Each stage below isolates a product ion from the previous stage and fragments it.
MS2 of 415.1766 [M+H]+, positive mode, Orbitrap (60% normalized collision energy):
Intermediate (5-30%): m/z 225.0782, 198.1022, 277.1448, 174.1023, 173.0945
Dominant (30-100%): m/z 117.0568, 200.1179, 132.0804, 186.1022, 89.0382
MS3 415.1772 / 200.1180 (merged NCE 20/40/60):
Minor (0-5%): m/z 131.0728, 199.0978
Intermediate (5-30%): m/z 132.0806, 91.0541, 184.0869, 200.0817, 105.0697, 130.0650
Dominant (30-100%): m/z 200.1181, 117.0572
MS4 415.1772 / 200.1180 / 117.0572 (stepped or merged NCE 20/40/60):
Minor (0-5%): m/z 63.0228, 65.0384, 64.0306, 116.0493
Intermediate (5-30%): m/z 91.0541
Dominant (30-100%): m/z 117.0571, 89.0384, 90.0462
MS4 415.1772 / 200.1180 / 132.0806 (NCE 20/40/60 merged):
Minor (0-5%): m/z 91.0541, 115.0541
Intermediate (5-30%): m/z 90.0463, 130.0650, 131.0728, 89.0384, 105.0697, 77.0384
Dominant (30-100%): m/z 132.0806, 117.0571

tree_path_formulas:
C24H23N4O3+, minus C12H9NO3 gives C12H14N3+
1. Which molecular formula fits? C24H22N4O3
2. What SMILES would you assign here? o1c(C(=O)N2CCN(c3nccn3-c3ccc(C)cc3)CC2)cc(=O)c2ccccc12
